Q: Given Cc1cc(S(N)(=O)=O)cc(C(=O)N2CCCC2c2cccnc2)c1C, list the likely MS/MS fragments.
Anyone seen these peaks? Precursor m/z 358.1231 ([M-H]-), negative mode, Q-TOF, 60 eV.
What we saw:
61.9701 = 3 = NOS-, 63.9620 = 6 = O2S-, 77.9647 = 7 = NO2S-, 78.9735 = 26 = HNO2S-, 79.9813 = 100 = H2NO2S-, 116.0504 = 4 = C8H6N-, 118.0653 = 3 = C8H8N-, 120.0816 = 4 = C8H10N-, 145.0420 = 6 = C8H5N2O-, 145.0771 = 3 = C9H9N2-, 158.0608 = 11, 172.0617 = 6, 173.0731 = 3 = C10H9N2O-, 174.0556 = 4, 183.0365 = 26 = C8H9NO2S-, 187.0888 = 15, 222.0217 = 3 = C10H8NO3S-, 251.0507 = 3 = C11H11N2O3S-, 263.1179 = 3 = C17H15N2O-, 314.0612 = 6 = C15H12N3O3S-
CCS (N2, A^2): 182.2
